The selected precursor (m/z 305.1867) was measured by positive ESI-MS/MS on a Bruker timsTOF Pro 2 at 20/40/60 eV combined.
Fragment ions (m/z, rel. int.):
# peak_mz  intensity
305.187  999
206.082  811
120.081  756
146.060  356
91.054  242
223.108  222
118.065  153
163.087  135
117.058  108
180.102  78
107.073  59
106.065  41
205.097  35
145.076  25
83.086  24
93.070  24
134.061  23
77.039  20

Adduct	[M+H]+
Neutral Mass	304.1787
Precursor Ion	C17H25N2O3+
Fragments	206.082 C11H12NO3+; 146.060 C9H8NO+; 120.081 C8H10N+
Formula	C17H24N2O3
Rdbe	7
Groups	ester; amide; methoxy; aniline nitrogen; benzene ring
Smiles	COC(=O)CNc1ccc(C(=O)NC2CCCCC2)cc1C
